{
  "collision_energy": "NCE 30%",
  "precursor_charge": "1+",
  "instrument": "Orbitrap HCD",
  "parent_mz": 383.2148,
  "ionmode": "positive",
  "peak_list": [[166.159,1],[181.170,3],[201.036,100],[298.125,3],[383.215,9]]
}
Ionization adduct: [M+H]+. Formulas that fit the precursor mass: C20H28F2N2O3 (+1.9 ppm), C18H30F4N2S (+2.5 ppm), C16H27FN8S (+3.1 ppm), C17H35ClN2O3S (+4.8 ppm); 26 CHNOPSFCl formulas within 5 ppm. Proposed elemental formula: C20H28F2N2O3. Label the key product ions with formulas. 298.125 C15H18F2NO3+; 201.036 C9H7F2O3+; 181.170 C11H21N2+. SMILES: FC(F)Oc1cc2c(cc1CNC1CCC(N3CCCCC3)CC1)OCO2.
